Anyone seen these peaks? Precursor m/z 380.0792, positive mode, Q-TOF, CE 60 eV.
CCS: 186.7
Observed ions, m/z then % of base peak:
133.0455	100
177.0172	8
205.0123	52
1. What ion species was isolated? [M+H]+
2. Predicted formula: C18H18FNO3S2
3. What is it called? N-(1,1-dioxo-1lambda6-thiolan-3-yl)-5-(2-fluorophenyl)-N-(prop-2-en-1-yl)thiophene-2-carboxamide
4. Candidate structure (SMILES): C=CCN(C(=O)c1ccc(-c2ccccc2F)s1)C1CCS(=O)(=O)C1
